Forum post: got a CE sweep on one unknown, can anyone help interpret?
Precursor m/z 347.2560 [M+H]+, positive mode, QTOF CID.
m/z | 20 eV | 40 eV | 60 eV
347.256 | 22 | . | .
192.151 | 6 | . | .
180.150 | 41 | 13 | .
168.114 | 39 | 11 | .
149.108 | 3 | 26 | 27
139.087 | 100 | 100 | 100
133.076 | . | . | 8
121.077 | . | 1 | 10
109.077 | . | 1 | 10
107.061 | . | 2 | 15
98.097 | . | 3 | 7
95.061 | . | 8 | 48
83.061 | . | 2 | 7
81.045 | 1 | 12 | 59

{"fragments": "180.150 C10H18N3+; 168.114 C8H14N3O+; 149.108 C9H13N2+; 139.087 C7H11N2O+; 109.077 C6H9N2+; 107.061 C6H7N2+; 95.061 C5H7N2+; 81.045 C4H5N2+", "formula": "C18H30N6O", "smiles": "n1ccc(C2C(CNCc3cnn(CCOC)c3)CCCN2C)n1C"}
